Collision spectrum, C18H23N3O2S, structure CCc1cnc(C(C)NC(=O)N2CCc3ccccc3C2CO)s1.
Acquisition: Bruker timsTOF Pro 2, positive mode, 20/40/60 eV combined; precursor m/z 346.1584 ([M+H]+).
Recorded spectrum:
          mass  rel. int. (%)     annotation
--------------------------------------------
       87.0268              7
       91.0547              5          C7H7+
      117.0703              9          C9H9+
      119.0860             12         C9H11+
      125.0301             10        C6H7NS+
      128.0627              6         C10H8+
      129.0704             18         C10H9+
      131.0737              3         C9H9N+
      140.0535            100       C7H10NS+
      146.0970             19       C10H12N+
      147.0811              4       C10H11O+
      164.1078             89      C10H14NO+
      183.0592             33     C8H11N2OS+
      190.0865              3     C11H12NO2+
      346.1582              3   C18H24N3O2S+
